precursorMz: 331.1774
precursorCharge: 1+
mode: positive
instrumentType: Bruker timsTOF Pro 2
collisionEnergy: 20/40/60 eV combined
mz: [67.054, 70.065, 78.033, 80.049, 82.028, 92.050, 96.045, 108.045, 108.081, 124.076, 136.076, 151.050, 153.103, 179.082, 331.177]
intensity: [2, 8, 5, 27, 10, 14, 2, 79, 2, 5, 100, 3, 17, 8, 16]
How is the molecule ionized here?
[M+H]+
Composition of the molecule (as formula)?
C17H22N4O3
Identity:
N-[(2-ethoxypyridin-3-yl)methyl]-2-(3-methyl-1,2-oxazol-5-yl)pyrrolidine-1-carboxamide
Assigned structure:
c1(C2CCCN2C(=O)NCc2cccnc2OCC)cc(C)no1
